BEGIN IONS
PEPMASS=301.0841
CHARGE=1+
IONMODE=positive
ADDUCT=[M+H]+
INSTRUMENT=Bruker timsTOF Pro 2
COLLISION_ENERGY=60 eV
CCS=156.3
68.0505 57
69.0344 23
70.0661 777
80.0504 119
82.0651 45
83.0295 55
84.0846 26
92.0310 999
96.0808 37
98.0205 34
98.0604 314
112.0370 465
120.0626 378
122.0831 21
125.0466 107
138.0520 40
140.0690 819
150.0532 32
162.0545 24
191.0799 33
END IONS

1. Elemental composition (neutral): C10H15F3N2O3S
2. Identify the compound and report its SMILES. CN1CCC(C(=O)N(CC(F)(F)F)C2CC2)S1(=O)=O
